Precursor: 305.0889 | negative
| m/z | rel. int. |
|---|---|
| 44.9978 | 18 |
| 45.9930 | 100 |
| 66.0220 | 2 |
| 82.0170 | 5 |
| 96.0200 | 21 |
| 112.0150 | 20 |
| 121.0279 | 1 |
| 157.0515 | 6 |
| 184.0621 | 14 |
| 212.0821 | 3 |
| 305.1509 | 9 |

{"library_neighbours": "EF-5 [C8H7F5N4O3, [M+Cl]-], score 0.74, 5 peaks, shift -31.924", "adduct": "[M+HCOO]-", "formula": "C12H12N4O3", "fragments": "112.0150 C3H2N3O2-, 96.0200 C3H2N3O-, 82.0170 C3H2N2O-, 45.9930 NO2-", "smiles": "O=C(Cn1ccnc1[N+](=O)[O-])NCc1ccccc1", "name": "Benznidazole", "instrument": "Orbitrap ID-X, MSn scans merged into one pseudo-MS2", "collision_energy": "merged NCE 15/20/40/60"}
